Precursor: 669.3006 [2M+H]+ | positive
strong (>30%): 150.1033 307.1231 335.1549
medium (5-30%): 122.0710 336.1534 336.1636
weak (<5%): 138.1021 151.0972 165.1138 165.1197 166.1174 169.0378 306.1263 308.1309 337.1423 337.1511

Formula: C16H22N4O2S
Precursor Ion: C32H45N8O4S2+
Fragments: 150.1033 C8H12N3+, 122.0710 C6H8N3+
Rdbe: 8
Name: N-[(5-cyclobutyl-4-methyl-4H-1,2,4-triazol-3-yl)methyl]-3-ethylbenzene-1-sulfonamide
Smiles: CCc1cccc(S(=O)(=O)NCc2nnc(C3CCC3)n2C)c1
Instrument: Bruker timsTOF Pro 2
Collision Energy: 60 eV
Ccs: 257.8
